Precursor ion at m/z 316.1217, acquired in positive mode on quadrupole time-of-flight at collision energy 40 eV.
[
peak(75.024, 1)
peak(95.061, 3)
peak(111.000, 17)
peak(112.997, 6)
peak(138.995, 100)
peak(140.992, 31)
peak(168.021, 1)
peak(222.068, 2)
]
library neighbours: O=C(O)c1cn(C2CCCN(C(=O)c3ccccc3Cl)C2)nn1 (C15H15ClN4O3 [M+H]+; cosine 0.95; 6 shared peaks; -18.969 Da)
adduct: [M+H]+
formula: C17H18ClN3O
fragments: 138.995 C7H4ClO+, 111.000 C6H4Cl+
groups: amide, benzene ring, pyridine, piperidine, aryl chloride
smiles: O=C(c1cccc(Cl)c1)N1CCC(Nc2cccnc2)CC1
